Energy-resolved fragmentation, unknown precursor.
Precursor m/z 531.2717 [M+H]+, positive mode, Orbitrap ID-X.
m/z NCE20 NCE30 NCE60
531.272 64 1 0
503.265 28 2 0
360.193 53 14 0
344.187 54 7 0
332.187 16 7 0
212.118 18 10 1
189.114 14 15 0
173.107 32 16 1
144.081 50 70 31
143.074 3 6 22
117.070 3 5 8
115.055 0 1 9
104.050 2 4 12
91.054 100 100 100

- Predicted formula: C30H30N10
- Best-matching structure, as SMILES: c1ccc(Cn2cc(CN(Cc3cn(Cc4ccccc4)nn3)Cc3cn(Cc4ccccc4)nn3)nn2)cc1
